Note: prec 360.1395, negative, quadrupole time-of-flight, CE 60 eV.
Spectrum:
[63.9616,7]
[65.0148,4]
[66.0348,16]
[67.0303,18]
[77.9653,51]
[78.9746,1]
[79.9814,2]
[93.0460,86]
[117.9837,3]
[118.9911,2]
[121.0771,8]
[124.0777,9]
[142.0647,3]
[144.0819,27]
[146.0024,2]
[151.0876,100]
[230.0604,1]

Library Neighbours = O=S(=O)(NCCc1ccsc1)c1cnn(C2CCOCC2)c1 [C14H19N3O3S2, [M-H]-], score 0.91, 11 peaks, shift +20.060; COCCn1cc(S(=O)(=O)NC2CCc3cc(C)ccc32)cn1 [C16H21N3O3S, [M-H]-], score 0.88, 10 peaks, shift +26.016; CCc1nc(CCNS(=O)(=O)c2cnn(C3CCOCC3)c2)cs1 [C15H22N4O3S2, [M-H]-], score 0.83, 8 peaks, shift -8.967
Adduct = [M-H]-
Neutral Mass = 361.1460
Formula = C18H23N3O3S
Fragments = 151.0876 C8H11N2O-; 144.0819 C10H10N-; 93.0460 C5H5N2-; 77.9653 NO2S-; 67.0303 C3H3N2-
Smiles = Cc1ccc2c(c1)CCC2NS(=O)(=O)c1cnn(C2CCOCC2)c1
Name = N-(5-methyl-2,3-dihydro-1H-inden-1-yl)-1-(oxan-4-yl)-1H-pyrazole-4-sulfonamide
